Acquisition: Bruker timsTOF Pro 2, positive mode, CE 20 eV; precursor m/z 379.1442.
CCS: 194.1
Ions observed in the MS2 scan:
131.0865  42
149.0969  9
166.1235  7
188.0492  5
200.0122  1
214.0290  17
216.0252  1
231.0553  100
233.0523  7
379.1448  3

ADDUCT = [M+H]+
FORMULA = C17H22N4O4S
GROUPS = alcohol; sulfonamide; urea; benzene ring; pyridine
SMILES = CNS(=O)(=O)c1ccc(NC(=O)NC(CCCO)c2ccccc2)nc1
